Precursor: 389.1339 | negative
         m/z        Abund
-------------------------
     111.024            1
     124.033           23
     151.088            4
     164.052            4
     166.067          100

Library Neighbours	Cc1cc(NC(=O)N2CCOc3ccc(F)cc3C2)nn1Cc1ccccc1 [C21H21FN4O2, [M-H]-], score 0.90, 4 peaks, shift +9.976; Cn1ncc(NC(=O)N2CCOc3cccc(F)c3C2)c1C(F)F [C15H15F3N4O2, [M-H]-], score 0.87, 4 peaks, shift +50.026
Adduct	[M+HCOO]-
Neutral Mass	344.1348
Candidate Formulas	C16H19F3N2O3 (+2.7 ppm), C24H21Cl (+7.3 ppm), C17H25ClO5 (-9.7 ppm); 72 CHNOPSFCl formulas within 10 ppm
Formula	C16H19F3N2O3
Fragments	166.067 C9H9FNO-, 164.052 C9H7FNO-, 151.088 C8H11N2O-, 124.033 C7H5FO-
Smiles	O=C(NC1CCC(OC(F)F)C1)N1CCOc2cc(F)ccc2C1
Instrument	Bruker timsTOF Pro 2
Collision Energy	40 eV
Ccs	182.7
